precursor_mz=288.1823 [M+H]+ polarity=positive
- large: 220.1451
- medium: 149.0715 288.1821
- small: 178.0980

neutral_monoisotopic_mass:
287.1746
Composition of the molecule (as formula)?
C15H21N5O
Structure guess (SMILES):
CC(CNC(=O)c1ccnc(N(C)C)c1)Cn1ccnc1
MS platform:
Bruker timsTOF Pro 2
CE:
20 eV
CCS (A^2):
176.2
